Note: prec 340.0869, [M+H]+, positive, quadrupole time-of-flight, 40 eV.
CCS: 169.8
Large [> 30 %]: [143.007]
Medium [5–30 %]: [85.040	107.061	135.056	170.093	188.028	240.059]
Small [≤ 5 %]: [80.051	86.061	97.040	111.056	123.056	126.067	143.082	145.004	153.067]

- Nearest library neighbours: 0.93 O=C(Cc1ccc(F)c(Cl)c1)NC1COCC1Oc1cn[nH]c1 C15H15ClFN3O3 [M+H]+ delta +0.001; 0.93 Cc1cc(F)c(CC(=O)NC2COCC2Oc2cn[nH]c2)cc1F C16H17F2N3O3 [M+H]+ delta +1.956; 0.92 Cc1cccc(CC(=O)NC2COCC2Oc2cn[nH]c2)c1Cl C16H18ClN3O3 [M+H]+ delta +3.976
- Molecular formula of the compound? C15H15ClFN3O3
- Which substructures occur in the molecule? amide, benzene ring, pyrazole, aryl fluoride, aryl chloride
- Suggested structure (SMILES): O=C(Cc1ccc(F)cc1Cl)NC1COCC1Oc1cn[nH]c1
